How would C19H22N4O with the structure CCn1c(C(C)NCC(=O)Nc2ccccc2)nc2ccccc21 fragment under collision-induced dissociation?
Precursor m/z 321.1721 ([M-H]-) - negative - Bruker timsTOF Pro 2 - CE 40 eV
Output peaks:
92.0508 40 C6H6N-
117.0464 100 C7H5N2-
145.0763 3 C9H9N2-
175.0873 5 C10H11N2O-
